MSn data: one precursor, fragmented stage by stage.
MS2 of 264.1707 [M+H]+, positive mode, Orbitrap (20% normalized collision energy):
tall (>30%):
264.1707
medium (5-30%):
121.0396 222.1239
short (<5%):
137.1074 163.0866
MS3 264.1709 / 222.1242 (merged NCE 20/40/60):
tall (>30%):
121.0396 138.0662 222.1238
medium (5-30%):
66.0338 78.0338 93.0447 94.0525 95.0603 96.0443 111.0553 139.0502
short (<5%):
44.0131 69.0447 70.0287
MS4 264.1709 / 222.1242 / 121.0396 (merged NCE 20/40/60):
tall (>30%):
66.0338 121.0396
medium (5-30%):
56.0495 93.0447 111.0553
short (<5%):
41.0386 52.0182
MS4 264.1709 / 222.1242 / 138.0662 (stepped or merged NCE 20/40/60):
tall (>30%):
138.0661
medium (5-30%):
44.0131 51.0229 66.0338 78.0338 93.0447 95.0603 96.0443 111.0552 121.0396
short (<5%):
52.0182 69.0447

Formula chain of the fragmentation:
C14H22N3O2+, minus C3H6 gives C11H16N3O2+, minus C5H11NO gives C6H5N2O+
C14H22N3O2+, minus C3H6 gives C11H16N3O2+, minus C5H8O gives C6H8N3O+
FORMULA	C14H21N3O2
SMILES	CC(C)Nc1ccc(C(=O)NC2(C)CCOC2)cn1
